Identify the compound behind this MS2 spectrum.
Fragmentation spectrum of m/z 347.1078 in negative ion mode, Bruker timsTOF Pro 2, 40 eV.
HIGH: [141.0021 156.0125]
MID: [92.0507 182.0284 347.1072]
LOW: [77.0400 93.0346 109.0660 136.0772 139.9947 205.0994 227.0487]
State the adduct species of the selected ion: [M-H]-. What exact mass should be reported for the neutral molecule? 348.1144. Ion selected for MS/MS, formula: C17H19N2O4S-. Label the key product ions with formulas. 182.0284 C8H8NO2S-; 156.0125 C6H6NO2S-; 141.0021 C6H5O2S-. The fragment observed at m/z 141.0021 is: C6H5O2S-. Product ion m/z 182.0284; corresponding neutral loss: C9H11NO2. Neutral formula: C17H20N2O4S. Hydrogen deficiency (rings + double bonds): 9. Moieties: amide; sulfonamide; benzene ring; furan. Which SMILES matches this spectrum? CC(NS(=O)(=O)c1ccccc1)C(=O)NC1CCCc2occc21.
